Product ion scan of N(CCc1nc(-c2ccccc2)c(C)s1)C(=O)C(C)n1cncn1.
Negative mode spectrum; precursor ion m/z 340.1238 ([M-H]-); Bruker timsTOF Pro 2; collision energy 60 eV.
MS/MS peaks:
30-100%: m/z 68.026 / 186.039
5-30%: m/z 85.013 / 110.008 / 116.051 / 173.028 / 187.047 / 188.050
0-5%: m/z 146.018 / 183.017 / 188.059 / 188.062
